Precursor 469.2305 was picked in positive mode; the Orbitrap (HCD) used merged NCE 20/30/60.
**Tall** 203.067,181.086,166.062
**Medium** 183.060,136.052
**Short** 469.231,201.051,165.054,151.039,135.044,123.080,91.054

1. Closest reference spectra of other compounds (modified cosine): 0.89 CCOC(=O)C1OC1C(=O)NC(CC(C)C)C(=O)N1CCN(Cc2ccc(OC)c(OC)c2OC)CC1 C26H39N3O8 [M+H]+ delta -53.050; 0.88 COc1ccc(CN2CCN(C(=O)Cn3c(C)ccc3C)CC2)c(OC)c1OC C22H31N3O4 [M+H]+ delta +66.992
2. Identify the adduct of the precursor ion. [M+H]+
3. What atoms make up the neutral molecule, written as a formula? C27H30F2N2O3
4. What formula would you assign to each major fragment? 203.067 C13H9F2+, 183.060 C13H8F+, 181.086 C10H13O3+, 166.062 C9H10O3+, 151.039 C8H7O3+, 136.052 C8H8O2+, 91.054 C7H7+
5. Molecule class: Benzenoids > Benzene and substituted derivatives > Diphenylmethanes
6. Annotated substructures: methoxy; tertiary amine; benzene ring; piperazine; aryl fluoride
7. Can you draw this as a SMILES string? COc1ccc(CN2CCN(C(c3ccc(F)cc3)c3ccc(F)cc3)CC2)c(OC)c1OC
8. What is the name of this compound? lomerizine
